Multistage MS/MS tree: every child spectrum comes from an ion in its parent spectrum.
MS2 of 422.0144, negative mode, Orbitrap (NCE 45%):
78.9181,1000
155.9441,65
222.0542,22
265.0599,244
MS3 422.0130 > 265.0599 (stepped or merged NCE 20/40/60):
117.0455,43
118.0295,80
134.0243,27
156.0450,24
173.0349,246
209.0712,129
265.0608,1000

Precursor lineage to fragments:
C20H13BrN3O3- -(C5H4BrN)-> C15H9N2O3-
What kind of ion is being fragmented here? [M-H]-
MolecularFormula: C20H14BrN3O3
Propose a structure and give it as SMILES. Cc1cc(NC(=O)c2cncc(Br)c2)cc(-c2nc3ccccc3o2)c1O
